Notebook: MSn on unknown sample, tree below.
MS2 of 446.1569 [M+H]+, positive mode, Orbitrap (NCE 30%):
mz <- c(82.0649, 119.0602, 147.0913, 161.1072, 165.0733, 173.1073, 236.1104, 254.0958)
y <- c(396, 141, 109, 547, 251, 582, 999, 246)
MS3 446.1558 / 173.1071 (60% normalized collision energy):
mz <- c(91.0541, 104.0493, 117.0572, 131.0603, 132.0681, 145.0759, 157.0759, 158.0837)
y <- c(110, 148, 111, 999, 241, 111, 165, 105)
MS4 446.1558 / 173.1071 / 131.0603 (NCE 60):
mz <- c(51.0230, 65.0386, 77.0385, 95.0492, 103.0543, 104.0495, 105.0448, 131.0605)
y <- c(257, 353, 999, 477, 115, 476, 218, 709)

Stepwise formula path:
C22H28N3O3S2+, minus C11H15NO3S2 gives C11H13N2+, minus C3H6 gives C8H7N2+
What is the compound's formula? C22H27N3O3S2
Deduced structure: CC(C)Sc1ccc(CC(=O)NCCN2c3ccccc3N(C3CC3)S2(=O)=O)cc1
